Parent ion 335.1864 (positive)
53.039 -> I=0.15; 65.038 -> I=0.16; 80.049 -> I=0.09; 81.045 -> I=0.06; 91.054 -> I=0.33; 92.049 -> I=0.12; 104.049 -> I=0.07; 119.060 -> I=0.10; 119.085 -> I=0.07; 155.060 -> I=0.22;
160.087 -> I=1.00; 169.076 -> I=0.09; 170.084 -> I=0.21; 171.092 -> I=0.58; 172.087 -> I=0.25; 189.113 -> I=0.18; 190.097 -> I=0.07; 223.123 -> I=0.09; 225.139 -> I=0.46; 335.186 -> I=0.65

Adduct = [M+H]+
Candidate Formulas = C10H20F2N10O (+0.5 ppm), C20H22N4O (-0.7 ppm), C8H25F2N8O2P (-4.5 ppm); 17 CHNOPSFCl formulas within 5 ppm
Formula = C20H22N4O
Fragments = 172.087 C10H10N3+; 160.087 C9H10N3+; 91.054 C7H7+
Smiles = CCC(C(=O)N1CCc2c(cnc3cc(C)nn23)C1)c1ccccc1
Instrument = Orbitrap ID-X, MSn scans merged into one pseudo-MS2
Collision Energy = NCE 20/40/45/60 merged
